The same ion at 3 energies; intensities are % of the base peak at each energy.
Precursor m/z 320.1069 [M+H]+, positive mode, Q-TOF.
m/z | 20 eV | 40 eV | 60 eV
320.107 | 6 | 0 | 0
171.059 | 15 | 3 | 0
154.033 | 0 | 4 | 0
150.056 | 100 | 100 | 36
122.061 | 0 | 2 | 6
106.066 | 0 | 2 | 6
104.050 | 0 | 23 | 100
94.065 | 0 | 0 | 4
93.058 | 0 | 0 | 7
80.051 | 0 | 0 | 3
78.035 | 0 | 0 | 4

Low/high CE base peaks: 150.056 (C8H8NO2+) / 104.050 (C7H6N+).
- Based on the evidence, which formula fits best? C15H17N3O3S
- SMILES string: c1cnccc1CC(NC(=O)c1sc(CC)nc1C)C(=O)O
- Name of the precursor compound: 2-[(2-ethyl-4-methyl-1,3-thiazol-5-yl)formamido]-3-(pyridin-4-yl)propanoic acid
